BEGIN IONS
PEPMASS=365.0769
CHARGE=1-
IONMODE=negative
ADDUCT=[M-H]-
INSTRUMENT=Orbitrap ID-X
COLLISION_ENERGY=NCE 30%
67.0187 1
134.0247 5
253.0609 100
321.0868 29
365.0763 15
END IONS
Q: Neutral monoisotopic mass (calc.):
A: 366.0852
Q: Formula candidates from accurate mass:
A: C11H24ClO9P (-1.3 ppm), C10H22O12S (+2.7 ppm), C19H14N2O6 (-2.8 ppm), C13H19ClF4O5 (-4.2 ppm); 77 CHNOPSFCl formulas within 5 ppm
Q: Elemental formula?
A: C19H14N2O6
Q: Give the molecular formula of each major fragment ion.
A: 321.0868 C18H13N2O4-, 253.0609 C14H9N2O3-, 134.0247 C7H4NO2-
Q: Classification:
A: Anilides
Q: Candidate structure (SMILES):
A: O=C(O)c1cc(NC(=O)c2cccc(NC(=O)c3ccco3)c2)ccc1O
